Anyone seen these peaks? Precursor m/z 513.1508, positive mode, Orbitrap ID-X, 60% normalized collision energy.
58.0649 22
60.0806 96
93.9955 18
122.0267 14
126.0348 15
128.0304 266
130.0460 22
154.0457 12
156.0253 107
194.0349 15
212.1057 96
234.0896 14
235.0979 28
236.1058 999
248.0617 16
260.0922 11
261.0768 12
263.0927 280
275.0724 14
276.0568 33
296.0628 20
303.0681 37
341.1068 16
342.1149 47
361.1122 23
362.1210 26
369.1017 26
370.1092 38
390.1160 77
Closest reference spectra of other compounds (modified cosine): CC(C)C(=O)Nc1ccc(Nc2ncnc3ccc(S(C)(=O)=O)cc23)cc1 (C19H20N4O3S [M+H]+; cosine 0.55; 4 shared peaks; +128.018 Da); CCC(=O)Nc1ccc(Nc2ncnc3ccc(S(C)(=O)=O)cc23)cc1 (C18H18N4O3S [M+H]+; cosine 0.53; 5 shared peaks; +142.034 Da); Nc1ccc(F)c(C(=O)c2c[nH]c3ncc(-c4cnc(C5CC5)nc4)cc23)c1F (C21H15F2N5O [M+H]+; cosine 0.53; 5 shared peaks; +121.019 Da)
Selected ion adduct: [M+H]+
Identify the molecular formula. C24H22F2N6O3S
Which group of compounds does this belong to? Organooxygen compounds / Carbonyl compounds
Groups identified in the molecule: ketone, aniline nitrogen, sulfonamide, benzene ring, pyridine, pyrimidine, aryl fluoride
Structure, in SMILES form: CCN(C)S(=O)(=O)Nc1ccc(F)c(C(=O)c2c[nH]c3ncc(-c4cnc(C5CC5)nc4)cc23)c1F
